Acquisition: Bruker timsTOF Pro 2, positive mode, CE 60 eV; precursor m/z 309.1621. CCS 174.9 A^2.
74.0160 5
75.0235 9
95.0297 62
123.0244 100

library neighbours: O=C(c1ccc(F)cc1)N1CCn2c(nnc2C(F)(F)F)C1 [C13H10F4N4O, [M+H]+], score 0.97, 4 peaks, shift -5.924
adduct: [M+H]+
formula: C16H21FN2O3
fragments: 123.0244 C7H4FO+, 95.0297 C6H4F+
smiles: CC1CCOCCN1C(=O)CCNC(=O)c1ccc(F)cc1
